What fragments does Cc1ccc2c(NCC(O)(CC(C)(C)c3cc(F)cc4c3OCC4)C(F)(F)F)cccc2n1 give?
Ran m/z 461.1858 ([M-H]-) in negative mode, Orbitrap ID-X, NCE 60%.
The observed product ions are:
strong (> 30 %)	137.0405	142.0658	171.0925	177.0715	219.0823
medium (5–30 %)	156.0816	157.0765	195.0922
